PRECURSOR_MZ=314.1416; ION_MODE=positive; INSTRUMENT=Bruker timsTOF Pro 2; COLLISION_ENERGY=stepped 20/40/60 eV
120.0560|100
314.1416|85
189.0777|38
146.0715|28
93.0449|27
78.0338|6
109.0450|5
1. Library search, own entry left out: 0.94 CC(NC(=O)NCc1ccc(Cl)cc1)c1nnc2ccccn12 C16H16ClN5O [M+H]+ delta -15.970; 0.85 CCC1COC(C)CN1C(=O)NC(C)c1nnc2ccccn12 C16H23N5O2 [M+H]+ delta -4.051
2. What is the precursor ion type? [M+H]+
3. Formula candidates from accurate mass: C13H25F2NOS2 (-0.8 ppm), C10H24ClN5O2S (+1.3 ppm), C16H16FN5O (+1.4 ppm), C8H23N7O2S2 (-3.6 ppm), C19H15N5 (+5.0 ppm); 33 CHNOPSFCl formulas within 10 ppm
4. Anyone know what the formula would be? C16H16FN5O
5. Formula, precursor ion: C16H17FN5O+
6. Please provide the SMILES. c1cc(CNC(=O)NC(C)c2nnc3ccccn23)ccc1F
